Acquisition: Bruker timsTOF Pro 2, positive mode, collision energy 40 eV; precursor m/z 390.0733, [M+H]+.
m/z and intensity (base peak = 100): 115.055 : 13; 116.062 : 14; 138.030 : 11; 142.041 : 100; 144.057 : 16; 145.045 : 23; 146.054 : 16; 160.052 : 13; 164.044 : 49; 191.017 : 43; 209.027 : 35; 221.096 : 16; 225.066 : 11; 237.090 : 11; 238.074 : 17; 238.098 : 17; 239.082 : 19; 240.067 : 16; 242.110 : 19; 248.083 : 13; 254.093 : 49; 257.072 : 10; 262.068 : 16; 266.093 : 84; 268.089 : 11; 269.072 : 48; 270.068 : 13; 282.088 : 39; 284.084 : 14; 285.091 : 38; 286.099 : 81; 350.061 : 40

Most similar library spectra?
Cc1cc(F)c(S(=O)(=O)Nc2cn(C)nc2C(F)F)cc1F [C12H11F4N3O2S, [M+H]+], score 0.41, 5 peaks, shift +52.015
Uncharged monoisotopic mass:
389.0657
Deduce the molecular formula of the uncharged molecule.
C15H14F3N3O4S
Key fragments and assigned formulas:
350.061 C15H13FN3O4S+; 164.044 C5H5F3N3+; 115.055 C9H7+
Annotated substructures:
carboxylic acid, sulfonamide, benzene ring, pyrazole, trifluoromethyl
Structure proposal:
Cn1cc(NS(=O)(=O)c2cc(C(=O)O)cc3c2CCC3)c(C(F)(F)F)n1
